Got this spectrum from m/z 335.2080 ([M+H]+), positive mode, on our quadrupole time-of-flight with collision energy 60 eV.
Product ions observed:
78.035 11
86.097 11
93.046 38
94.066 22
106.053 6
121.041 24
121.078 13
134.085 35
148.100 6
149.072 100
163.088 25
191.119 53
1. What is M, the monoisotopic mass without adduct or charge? 334.2005
2. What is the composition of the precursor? C17H27N4O3+
3. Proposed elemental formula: C17H26N4O3
4. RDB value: 7
5. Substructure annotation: amide, methoxy, pyridine, pyrrolidine
6. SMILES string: CCCN(CC)c1ccc(C(=O)N2CC(OC)CC2C(N)=O)cn1
